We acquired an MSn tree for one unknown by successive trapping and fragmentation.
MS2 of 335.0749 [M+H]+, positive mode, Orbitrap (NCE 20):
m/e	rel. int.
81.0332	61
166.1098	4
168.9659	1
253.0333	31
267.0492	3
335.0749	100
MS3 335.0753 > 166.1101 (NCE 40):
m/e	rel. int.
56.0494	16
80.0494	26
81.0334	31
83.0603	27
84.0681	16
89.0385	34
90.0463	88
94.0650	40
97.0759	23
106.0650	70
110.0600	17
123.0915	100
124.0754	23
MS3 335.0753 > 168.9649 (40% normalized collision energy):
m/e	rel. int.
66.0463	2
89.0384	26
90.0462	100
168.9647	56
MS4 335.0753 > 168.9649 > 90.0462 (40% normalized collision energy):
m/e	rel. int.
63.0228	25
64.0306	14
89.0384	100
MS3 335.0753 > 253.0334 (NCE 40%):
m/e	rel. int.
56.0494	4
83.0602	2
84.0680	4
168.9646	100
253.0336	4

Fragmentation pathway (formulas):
C16H20BrN2O+ -(C7H6Br)-> C9H14N2O+
C16H20BrN2O+ -(C9H14N2O)-> C7H6Br+ -(Br)-> C7H6+
C16H20BrN2O+ -(C5H6O)-> C11H14BrN2+
Question: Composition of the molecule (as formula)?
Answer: C16H19BrN2O
Question: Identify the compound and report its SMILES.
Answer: Brc1ccccc1CN1CCN(Cc2ccco2)CC1
